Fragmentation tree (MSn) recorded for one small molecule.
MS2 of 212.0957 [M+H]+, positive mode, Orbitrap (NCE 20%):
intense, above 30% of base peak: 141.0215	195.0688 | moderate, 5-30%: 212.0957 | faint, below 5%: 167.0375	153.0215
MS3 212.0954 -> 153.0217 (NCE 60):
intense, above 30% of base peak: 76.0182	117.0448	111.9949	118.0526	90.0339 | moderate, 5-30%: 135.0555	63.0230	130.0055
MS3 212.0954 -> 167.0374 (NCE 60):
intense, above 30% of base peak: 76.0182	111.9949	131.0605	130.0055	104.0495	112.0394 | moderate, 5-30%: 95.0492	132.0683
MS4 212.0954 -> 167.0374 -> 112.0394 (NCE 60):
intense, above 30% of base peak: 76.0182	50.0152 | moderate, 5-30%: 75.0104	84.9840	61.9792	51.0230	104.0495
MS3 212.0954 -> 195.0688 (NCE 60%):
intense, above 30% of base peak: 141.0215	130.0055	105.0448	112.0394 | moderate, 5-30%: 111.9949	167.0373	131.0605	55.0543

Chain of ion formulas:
C10H15ClN3+ -(C3H9N)-> C7H6ClN2+
C10H15ClN3+ -(C2H7N)-> C8H8ClN2+
C10H15ClN3+ -(H3N)-> C10H12ClN2+
formula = C10H14ClN3
smiles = NC1CCN(c2cccc(Cl)n2)CC1
